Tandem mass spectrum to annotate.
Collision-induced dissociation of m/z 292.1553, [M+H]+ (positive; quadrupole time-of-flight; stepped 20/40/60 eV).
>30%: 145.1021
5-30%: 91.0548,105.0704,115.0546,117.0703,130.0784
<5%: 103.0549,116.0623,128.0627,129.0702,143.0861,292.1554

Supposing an [M+H]+ ion, M works out to 292.1553 - 1.0073 = 291.1480 Da.
Mass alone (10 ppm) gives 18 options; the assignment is C16H21NO4, error +3.3 ppm, RDBE 7.
Major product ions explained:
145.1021 C11H13+, loss of C5H9NO4
130.0784 C10H10+, loss of C6H12NO4
117.0703 C9H9+, loss of C7H13NO4
105.0704 C8H9+, loss of C8H13NO4
91.0548 C7H7+, loss of C9H15NO4; benzyl/tropylium
Output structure COC(=O)C(CO)NC(=O)C1(C)CCc2ccccc2C1, formula C16H21NO4.
